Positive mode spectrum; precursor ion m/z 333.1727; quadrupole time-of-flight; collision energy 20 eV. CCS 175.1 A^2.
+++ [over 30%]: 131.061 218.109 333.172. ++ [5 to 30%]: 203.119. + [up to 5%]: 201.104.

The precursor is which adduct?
[M+H]+
Which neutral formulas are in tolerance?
C19H25ClN2O (-0.4 ppm), C17H21FN4O2 (+1.7 ppm), C20H20N4O (+5.2 ppm), C10H18F2N10O (+6.4 ppm); 42 CHNOPSFCl formulas within 10 ppm
Give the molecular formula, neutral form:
C17H21FN4O2
Can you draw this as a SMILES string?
O=C(C1CC(F)CN1Cc1ccc2cn[nH]c2c1)N1CCOCC1
